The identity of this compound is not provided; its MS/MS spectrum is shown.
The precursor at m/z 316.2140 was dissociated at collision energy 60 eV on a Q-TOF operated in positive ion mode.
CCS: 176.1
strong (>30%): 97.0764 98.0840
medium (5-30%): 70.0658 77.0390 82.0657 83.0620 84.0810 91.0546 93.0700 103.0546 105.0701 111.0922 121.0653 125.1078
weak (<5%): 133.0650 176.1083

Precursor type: [M+H]+. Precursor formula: C17H26N5O+. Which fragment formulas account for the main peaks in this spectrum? 98.0840 C5H10N2+; 97.0764 C5H9N2+; 83.0620 C4H7N2+. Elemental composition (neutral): C17H25N5O. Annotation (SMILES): Cc1nnc(CN2CCN(CCOc3ccccc3)CC2)n1C.
